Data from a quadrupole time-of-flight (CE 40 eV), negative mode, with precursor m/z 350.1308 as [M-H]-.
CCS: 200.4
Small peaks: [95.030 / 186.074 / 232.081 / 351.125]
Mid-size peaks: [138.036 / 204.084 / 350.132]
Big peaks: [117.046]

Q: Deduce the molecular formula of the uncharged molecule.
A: C20H18FN3O2
Q: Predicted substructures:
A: amide, nitrile, benzene ring, piperidine, aryl fluoride
Q: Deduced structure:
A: N#Cc1ccc(NC(=O)C2CCN(C(=O)c3ccc(F)cc3)CC2)cc1
